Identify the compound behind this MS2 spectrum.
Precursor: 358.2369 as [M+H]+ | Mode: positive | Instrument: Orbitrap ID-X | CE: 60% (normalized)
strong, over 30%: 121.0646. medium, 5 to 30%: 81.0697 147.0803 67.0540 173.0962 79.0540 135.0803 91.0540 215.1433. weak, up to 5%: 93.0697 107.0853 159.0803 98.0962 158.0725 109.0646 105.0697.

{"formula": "C22H31NO3", "smiles": "COc1cccc(CC2(C(=O)NC3CCCCC3O)CC3CCC2C3)c1"}
